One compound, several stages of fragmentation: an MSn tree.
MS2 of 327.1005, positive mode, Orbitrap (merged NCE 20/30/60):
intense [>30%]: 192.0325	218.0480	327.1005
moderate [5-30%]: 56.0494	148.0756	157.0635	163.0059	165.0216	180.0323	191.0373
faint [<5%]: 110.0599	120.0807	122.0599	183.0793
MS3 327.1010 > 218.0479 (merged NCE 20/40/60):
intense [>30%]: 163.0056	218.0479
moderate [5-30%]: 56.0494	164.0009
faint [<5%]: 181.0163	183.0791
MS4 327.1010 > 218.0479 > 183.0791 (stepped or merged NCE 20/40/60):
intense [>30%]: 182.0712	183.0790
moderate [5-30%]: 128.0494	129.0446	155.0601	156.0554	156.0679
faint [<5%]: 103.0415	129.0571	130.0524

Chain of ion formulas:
C17H16ClN4O+ -(C6H7NO)-> C11H9ClN3+ -(Cl)-> C11H9N3+
{"adduct": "[M+H]+", "formula": "C17H15ClN4O", "name": "6-chloro-4-{3-[(2-methylpyridin-4-yl)oxy]azetidin-1-yl}quinazoline", "smiles": "Cc1cc(OC2CN(c3ncnc4ccc(Cl)cc34)C2)ccn1"}
